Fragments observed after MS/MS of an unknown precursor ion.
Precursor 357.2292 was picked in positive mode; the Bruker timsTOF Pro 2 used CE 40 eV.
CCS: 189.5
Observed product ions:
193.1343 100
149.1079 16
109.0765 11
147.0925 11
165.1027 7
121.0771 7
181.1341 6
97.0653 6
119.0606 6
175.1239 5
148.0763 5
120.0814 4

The [M+H]+ assignment implies a neutral mass of 357.2292 - 1.0073 = 356.2219 Da.
35 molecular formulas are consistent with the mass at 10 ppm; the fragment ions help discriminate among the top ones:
C17H29FN4O3 -1.3 ppm, 100%
C20H28N4O2 +2.0 ppm, 100%
C18H33N2O3P -2.7 ppm, 100%
C13H25FN10O +6.3 ppm, 100%
Equal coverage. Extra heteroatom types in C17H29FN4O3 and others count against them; C20H28N4O2 stands (+2.0 ppm, RDBE 9).
Identify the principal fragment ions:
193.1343 C11H17N2O+, loss of C9H12N2O
181.1341 C10H17N2O+, loss of C10H12N2O
165.1027 C9H13N2O+, loss of C11H16N2O
149.1079 C9H13N2+, loss of C11H16N2O2
147.0925 C9H11N2+, loss of C11H18N2O2
121.0771 C7H9N2+, loss of C13H20N2O2
119.0606 C7H7N2+, loss of C13H22N2O2
109.0765 C6H9N2+, loss of C14H20N2O2
97.0653 C6H9O+, loss of C14H20N4O
Fragment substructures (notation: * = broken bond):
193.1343 *CC1CCCOC1c1ccnn1CC
181.1341 *C1CCCOC1c1ccnn1CC
165.1027 *NCCc1cccc(C(N)=O)c1
109.0765 *C(*)c1ccnn1CC
The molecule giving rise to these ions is CCn1nccc1C1OCCCC1CNCCc1cccc(C(N)=O)c1 (C20H28N4O2).
